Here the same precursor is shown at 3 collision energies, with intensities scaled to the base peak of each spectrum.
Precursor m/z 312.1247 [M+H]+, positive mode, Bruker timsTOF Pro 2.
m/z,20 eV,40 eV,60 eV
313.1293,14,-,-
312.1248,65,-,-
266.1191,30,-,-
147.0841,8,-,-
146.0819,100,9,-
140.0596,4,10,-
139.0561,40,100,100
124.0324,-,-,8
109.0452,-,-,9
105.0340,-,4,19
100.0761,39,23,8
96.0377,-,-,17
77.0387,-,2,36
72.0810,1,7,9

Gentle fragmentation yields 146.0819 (C6H12NO3+) as the main ion, while stronger fragmentation makes 139.0561 (C8H8FO+) the main ion.
{"fragments": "266.1191 C14H17FNO3+; 146.0819 C6H12NO3+; 139.0561 C8H8FO+; 105.0340 C7H5O+; 100.0761 C5H10NO+; 96.0377 C6H5F+; 77.0387 C6H5+", "formula": "C15H18FNO5", "smiles": "COc1ccc(CC(=O)N2CC(C)OC(C(=O)O)C2)cc1F"}
